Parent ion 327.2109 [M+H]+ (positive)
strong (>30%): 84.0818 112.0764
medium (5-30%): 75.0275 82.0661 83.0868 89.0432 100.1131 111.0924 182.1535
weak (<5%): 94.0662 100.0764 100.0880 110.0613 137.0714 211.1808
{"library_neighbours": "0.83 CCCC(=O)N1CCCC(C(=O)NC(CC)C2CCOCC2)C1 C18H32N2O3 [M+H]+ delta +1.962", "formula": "C17H30N2O2S", "fragments": "112.0764 C6H10NO+, 111.0924 C6H11N2+, 84.0818 C5H10N+, 83.0868 C6H11+, 75.0275 C3H7S+", "groups": "amide; thioether; piperidine", "smiles": "CSC(C)CC(=O)N1CCCC(C(=O)NC2CCCCC2)C1", "name": "N-cyclohexyl-1-[3-(methylsulfanyl)butanoyl]piperidine-3-carboxamide", "instrument": "Bruker timsTOF Pro 2", "collision_energy": "60 eV", "ccs": "180.8"}
